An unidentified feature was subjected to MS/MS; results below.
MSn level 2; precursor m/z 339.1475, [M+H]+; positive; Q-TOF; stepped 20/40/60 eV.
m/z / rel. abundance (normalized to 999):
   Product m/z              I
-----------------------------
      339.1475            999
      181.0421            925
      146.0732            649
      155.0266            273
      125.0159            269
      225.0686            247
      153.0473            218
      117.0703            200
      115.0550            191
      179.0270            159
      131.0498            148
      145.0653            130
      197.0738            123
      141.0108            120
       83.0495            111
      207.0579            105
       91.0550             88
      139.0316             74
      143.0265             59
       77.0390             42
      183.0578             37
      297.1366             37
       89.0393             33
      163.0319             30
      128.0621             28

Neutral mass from [M+H]+: 339.1475 - 1.0073 = 338.1402 Da.
A 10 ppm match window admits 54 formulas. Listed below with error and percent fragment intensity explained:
C17H23ClN2O3 +1.5 ppm, 100%
C16H23N2O4P +2.0 ppm, 100%
C15H22N4O3S -3.1 ppm, 100%
Equal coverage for C17H23ClN2O3 and C16H23N2O4P in the MS/MS; the formula we report is C17H23ClN2O3 (+1.5 ppm, RDBE 7).
Explaining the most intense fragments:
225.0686 C12H14ClO2+, loss of C5H10N2O
181.0421 C10H10ClO+, loss of C7H14N2O2
179.0270 C10H8ClO+, loss of C7H16N2O2
155.0266 C8H8ClO+, loss of C9H16N2O2
153.0473 C9H10Cl+, loss of C8H14N2O3
131.0498 C9H7O+, loss of C8H17ClN2O2
125.0159 C7H6Cl+, loss of C10H18N2O3; chlorobenzyl
Correct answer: O=C1CCN(Cc2cc(Cl)ccc2OCC2CCCO2)CCN1 with formula C17H23ClN2O3
